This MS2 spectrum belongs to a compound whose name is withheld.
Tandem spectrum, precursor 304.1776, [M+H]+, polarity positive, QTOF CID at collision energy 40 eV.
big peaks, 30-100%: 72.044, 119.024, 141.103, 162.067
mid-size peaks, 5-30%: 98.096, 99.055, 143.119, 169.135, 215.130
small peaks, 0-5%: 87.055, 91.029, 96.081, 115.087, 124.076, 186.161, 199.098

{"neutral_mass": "303.1695", "precursor_ion": "C15H22N5O2+", "formula": "C15H21N5O2", "groups": "amide; nitrile; urea; piperazine", "smiles": "C(=O)(N(C)C)N1CCN(C(=O)c2cc(C#N)c[nH]2)C(C)(C)C1"}
